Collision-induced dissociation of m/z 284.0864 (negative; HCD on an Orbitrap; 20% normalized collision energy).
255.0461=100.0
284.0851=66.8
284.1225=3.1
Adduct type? [M-H]-
Assigned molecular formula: C15H15N3OS
Peak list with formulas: 255.0461 C13H9N3OS-
Structure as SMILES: CCOc1ccc(Nc2ncnc3sc(C)cc23)cc1
